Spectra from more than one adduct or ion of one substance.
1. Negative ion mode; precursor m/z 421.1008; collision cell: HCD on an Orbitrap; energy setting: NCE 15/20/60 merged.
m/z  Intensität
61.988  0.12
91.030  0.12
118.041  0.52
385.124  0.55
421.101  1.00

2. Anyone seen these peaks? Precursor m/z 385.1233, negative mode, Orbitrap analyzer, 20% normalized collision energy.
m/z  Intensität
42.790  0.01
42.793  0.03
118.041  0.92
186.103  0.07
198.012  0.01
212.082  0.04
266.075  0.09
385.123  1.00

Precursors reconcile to 386.1314 from 421.1008 as [M+Cl]-, 386.1306 from 385.1233 as [M-H]-.
Formula: C20H20ClFN4O
Fragments: from the [M+Cl]- precursor, 385.124 C20H19ClFN4O-; 118.041 C6H4N3-
Smiles: c1(C(C)NC(=O)C2CCN(c3ccc(C#N)cn3)CC2)ccc(Cl)c(F)c1
